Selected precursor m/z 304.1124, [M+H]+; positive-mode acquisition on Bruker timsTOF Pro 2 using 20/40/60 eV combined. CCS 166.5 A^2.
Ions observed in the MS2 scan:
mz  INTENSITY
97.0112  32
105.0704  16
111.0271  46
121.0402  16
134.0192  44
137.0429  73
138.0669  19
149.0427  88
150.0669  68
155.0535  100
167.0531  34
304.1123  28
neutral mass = 303.1041
formula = C15H17N3O2S
groups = amide, thiophene
smiles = Cc1ccc(C(=O)NCC2(C)OCCc3sccc32)nn1
